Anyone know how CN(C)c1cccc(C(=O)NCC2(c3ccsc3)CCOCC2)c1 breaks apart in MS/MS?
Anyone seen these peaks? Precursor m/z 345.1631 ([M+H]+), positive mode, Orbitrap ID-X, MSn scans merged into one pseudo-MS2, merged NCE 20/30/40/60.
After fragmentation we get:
mz, Intensity, assignment
42.0338, 0.077, C2H4N+
77.0385, 0.063, C6H5+
79.0541, 0.077, C6H7+
91.0541, 0.053, C7H7+
95.0490, 0.097, C6H7O+
104.0494, 0.080, C7H6N+
105.0572, 0.078, C7H7N+
120.0806, 0.367, C8H10N+
134.0598, 0.064, C8H8NO+
138.0911, 0.165, 
148.0752, 1.000, C9H10NO+
345.1630, 0.438, C19H25N2O2S+
